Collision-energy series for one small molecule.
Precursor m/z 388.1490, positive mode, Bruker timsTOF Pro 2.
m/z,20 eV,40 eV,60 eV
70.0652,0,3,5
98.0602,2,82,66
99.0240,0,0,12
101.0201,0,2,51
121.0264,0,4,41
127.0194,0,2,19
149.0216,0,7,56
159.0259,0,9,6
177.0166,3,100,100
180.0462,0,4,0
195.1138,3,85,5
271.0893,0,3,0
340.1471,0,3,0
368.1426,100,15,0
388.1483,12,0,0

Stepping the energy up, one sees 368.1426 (C17H20F2N3O4+) lose its lead to 177.0166 (C7H4F3O2+).
How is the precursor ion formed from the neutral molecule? [M+H]+. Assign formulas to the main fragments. 368.1426 C17H20F2N3O4+, 177.0166 C7H4F3O2+, 149.0216 C6H4F3O+, 121.0264 C5H4F3+, 101.0201 C5H3F2+, 98.0602 C5H8NO+. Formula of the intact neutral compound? C17H20F3N3O4. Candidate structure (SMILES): Cc1cc(C(=O)N2CCN(C(=O)C(=O)N3CCCC3)CC2)c(C(F)(F)F)o1.
